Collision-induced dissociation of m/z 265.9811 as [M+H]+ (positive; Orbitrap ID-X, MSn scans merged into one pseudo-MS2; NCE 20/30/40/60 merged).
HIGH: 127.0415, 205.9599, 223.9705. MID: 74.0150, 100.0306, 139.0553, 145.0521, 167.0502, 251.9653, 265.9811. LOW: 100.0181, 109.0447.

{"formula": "C11H8BrNO2", "groups": "ester; methoxy; benzene ring; pyridine; aryl bromide", "smiles": "COC(=O)c1ccc2c(Br)cccc2n1", "name": "Methyl 5-bromoquinoline-2-carboxylate"}
